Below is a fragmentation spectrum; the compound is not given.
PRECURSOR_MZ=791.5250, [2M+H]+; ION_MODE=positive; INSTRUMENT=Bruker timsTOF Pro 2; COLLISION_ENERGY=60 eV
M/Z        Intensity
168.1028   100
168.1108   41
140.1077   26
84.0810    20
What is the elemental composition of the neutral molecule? C24H33N3O2. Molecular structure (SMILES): CCC(=O)N1CCCCC1C(=O)N1CCC(c2c[nH]c3c(CC)cccc23)CC1.
